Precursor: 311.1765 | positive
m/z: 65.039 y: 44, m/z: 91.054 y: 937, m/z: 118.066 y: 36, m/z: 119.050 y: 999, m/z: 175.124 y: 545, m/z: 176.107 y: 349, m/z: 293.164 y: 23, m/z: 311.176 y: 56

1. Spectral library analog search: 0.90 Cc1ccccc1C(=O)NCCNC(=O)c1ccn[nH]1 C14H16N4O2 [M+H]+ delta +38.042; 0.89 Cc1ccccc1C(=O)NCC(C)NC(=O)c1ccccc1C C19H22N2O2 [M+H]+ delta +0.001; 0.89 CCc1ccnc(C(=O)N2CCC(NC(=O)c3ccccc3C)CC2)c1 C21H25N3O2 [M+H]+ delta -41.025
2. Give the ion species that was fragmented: [M+H]+
3. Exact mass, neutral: 310.1681
4. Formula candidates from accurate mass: C16H23FN2O3 (-0.2 ppm), C19H22N2O2 (+3.5 ppm), C9H20F2N8O2 (+4.8 ppm); 25 CHNOPSFCl formulas within 10 ppm
5. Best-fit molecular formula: C19H22N2O2
6. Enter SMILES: Cc1cccc(C(=O)NC(C)CNC(=O)c2cccc(C)c2)c1
7. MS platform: Bruker timsTOF Pro 2
8. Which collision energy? stepped 20/40/60 eV
9. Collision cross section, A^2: 183.0
